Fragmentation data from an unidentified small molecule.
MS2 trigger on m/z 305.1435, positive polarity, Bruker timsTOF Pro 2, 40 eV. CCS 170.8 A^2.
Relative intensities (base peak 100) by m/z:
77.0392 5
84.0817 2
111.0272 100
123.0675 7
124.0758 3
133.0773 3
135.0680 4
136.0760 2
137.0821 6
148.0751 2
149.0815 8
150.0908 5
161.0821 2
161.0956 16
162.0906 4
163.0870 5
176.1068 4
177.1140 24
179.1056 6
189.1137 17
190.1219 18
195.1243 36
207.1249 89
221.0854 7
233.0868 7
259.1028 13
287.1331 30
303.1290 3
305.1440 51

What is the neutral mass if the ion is [M+H]+? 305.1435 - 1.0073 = 304.1362 Da.
Formula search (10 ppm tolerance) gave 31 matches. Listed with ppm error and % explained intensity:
C15H20N4OS +1.5 ppm, 100%
C13H25N2O2PS -4.0 ppm, 96%
C12H18F2N4O3 +5.0 ppm, 96%
C14H24O5S +5.8 ppm, 92%
C8H17FN10S +6.5 ppm, 93%
Scoring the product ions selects C15H20N4OS (mass error +1.5 ppm, RDBE 8).
Top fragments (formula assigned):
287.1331 C15H19N4S+, loss of water (H2O)
259.1028 C13H15N4S+, loss of C2H6O
207.1249 C10H15N4O+, loss of C5H6S
195.1243 C9H15N4O+, loss of C6H6S
189.1137 C10H13N4+, loss of C5H8OS
177.1140 C9H13N4+, loss of C6H8OS
111.0272 C6H7S+, loss of C9H14N4O
Proposed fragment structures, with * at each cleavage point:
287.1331 *CC1CCCN1c1cc(NCCc2cccs2)ncn1
259.1028 *CCCN(*)c1cc(NCCc2cccs2)ncn1
207.1249 *CNc1cc(N2CCCC2CO)ncn1
195.1243 *Nc1cc(N2CCCC2CO)ncn1
The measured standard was [1-(6-{[2-(thiophen-2-yl)ethyl]amino}pyrimidin-4-yl)pyrrolidin-2-yl]methanol (C15H20N4OS), SMILES OCC1CCCN1c1cc(NCCc2cccs2)ncn1.
